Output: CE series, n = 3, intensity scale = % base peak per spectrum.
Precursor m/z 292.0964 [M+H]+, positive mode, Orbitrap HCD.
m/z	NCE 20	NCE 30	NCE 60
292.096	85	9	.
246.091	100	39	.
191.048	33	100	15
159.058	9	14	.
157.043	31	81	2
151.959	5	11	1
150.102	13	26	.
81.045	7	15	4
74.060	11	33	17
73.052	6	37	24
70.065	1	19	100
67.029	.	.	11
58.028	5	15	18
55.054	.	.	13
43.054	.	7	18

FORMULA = C10H17N3O5S
SMILES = COCC(NS(=O)(=O)c1cnc(C(C)C)[nH]1)C(=O)O
